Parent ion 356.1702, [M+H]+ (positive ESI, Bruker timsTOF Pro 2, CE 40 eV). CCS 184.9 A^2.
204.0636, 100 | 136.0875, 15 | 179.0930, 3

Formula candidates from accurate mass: C16H20F3N5O (+2.6 ppm), C12H27Cl2N7O (-7.0 ppm), C13H21N7O5 (+7.1 ppm); 46 CHNOPSFCl formulas within 10 ppm. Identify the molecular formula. C16H20F3N5O. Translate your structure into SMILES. n1nc2n(c1CCNC(=O)c1cc(C)n(CC(F)(F)F)c1C)CCC2.
